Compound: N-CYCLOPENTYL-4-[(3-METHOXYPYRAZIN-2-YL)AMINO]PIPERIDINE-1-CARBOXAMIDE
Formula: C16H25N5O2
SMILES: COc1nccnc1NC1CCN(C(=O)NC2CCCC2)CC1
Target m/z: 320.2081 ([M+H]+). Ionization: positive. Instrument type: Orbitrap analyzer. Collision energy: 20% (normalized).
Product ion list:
<peaks>
	84.0804, 0.41
	126.0659, 0.14
	195.1492, 0.14
	209.1399, 0.70
	235.1193, 0.77
	320.2086, 1.00
</peaks>
